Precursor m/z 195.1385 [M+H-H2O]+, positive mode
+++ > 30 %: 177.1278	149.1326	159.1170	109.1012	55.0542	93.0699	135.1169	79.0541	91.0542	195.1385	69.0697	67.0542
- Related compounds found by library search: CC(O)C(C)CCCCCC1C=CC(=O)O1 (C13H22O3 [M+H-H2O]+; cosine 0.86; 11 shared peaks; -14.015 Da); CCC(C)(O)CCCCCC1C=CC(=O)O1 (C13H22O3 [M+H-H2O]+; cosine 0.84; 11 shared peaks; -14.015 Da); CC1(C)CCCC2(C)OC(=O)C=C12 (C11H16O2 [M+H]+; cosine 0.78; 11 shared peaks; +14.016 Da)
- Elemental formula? C12H20O3
- Proposed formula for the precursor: C12H19O2+
- Formula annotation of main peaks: 177.1278 C12H17O+; 159.1170 C12H15+; 149.1326 C11H17+
- Compound: 5-(6-Methyl-6-hydroxyheptyl)furan-2(5H)-one
- Annotation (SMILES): CC(C)(O)CCCCCC1C=CC(=O)O1
- MS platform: Orbitrap ID-X, MSn scans merged into one pseudo-MS2
- Which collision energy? merged NCE 15/20/40/60
